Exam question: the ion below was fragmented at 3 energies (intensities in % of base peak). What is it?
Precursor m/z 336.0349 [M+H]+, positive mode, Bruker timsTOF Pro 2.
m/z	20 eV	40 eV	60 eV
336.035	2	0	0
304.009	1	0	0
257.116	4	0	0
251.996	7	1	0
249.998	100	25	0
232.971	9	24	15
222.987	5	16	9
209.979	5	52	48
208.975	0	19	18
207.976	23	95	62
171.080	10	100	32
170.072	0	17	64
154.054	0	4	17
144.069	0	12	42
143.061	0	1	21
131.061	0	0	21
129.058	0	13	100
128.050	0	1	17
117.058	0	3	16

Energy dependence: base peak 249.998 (C10H9BrN3+) at low CE -> 129.058 (C9H7N+) at high CE.
{"fragments": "249.998 C10H9BrN3+, 207.976 C9H7BrN+, 170.072 C10H8N3+, 129.058 C9H7N+, 128.050 C9H6N+, 117.058 C8H7N+", "formula": "C14H14BrN3O2", "smiles": "COCCc1nc(Cc2c[nH]c3ccc(Br)cc23)no1"}
